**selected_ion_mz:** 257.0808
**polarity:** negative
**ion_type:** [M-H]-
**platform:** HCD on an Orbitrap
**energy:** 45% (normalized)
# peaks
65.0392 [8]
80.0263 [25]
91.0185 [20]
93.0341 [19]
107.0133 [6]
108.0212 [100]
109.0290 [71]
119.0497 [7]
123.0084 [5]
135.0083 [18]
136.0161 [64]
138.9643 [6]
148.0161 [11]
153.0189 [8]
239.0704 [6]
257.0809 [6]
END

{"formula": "C15H14O4", "fragments": "136.0161 C7H4O3-; 109.0290 C6H5O2-; 108.0212 C6H4O2-", "name": "O-Desmethylangolensin", "smiles": "CC(C(=O)c1ccc(O)cc1O)c1ccc(O)cc1"}
